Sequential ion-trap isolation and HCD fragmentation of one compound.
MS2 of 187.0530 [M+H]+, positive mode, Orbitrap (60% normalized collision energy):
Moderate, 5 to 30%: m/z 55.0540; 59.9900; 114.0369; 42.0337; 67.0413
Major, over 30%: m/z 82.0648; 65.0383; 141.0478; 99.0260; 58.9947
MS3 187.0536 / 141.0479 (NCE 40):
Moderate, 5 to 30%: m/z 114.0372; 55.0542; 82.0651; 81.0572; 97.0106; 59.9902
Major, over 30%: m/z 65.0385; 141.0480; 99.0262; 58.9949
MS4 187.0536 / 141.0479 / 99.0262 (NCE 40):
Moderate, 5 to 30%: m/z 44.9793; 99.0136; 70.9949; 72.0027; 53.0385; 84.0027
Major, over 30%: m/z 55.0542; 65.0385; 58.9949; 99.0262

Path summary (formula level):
C7H11N2O2S+, minus CH2O2 gives C6H9N2S+, minus CH2N2 gives C5H7S+
{"formula": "C7H10N2O2S", "smiles": "CC(C)c1sc(N)nc1C(=O)O", "name": "2-amino-5-isopropylthiazole-4-carboxylic acid"}
